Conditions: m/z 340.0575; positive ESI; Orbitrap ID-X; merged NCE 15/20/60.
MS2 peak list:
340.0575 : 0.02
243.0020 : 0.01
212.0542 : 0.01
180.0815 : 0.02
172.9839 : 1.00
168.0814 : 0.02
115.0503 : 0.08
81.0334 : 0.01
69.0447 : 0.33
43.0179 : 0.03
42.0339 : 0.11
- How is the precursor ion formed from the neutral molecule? [M+H]+
- MolecularFormula: C17H13N3OS2
- Identify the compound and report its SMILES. Cc1nnc(SCC(=O)n2c3ccccc3c3ccccc32)s1
